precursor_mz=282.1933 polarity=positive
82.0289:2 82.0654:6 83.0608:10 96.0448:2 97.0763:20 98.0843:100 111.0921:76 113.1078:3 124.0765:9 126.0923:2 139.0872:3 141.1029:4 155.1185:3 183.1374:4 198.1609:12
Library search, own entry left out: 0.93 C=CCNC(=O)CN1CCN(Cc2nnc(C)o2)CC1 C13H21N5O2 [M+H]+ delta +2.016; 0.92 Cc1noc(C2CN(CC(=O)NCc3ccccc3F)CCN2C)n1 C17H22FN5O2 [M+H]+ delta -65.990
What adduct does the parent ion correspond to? [M+H]+
Calculate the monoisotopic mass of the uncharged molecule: 281.1852
Write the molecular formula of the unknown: C13H23N5O2
Annotate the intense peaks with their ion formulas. 198.1609 C10H20N3O+, 111.0921 C6H11N2+, 98.0843 C5H10N2+, 97.0763 C5H9N2+, 83.0608 C4H7N2+
Predicted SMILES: CCCNC(=O)CN1CCN(Cc2nnc(C)o2)CC1
Which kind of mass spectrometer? Bruker timsTOF Pro 2
Energy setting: 40 eV
CCS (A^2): 172.2
